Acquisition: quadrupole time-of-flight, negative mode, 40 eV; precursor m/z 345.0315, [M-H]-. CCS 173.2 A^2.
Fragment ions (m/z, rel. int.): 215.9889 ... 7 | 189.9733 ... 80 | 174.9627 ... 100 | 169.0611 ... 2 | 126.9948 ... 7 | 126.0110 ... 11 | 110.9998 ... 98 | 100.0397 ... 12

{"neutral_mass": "346.0390", "precursor_ion": "C13H14ClN2O5S-", "fragments": "189.9733 C6H5ClNO2S-; 174.9627 C6H4ClO2S-; 110.9998 C6H4Cl-", "formula": "C13H15ClN2O5S", "smiles": "CC(NS(=O)(=O)c1ccc(Cl)cc1)C(=O)NC1(C(=O)O)CC1"}
